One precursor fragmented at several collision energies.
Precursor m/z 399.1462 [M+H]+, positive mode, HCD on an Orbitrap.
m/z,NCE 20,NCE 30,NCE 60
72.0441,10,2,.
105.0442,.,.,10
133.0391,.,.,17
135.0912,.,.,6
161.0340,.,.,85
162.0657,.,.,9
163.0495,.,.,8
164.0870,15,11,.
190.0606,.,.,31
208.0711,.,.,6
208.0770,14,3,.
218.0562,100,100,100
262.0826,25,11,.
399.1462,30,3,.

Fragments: 262.0826 C12H12N3O4+, 218.0562 C10H8N3O3+, 208.0770 C11H11FNO2+, 190.0606 C9H8N3O2+, 164.0870 C10H11FN+, 161.0340 C8H5N2O2+
Formula: C20H19FN4O4
Smiles: O=c1c2cc(C(=O)N3CCOC(c4ccccc4F)C3)cnc2n(C)c(=O)n1C
